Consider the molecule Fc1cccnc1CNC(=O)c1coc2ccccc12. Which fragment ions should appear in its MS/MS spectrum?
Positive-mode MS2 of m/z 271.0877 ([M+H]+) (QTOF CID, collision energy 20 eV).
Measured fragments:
```text
110.0410   0.05 = C6H5FN+
145.0294   1.00 = C9H5O2+
253.0777   0.15 = C15H10FN2O+
271.0882   0.20 = C15H12FN2O2+
```
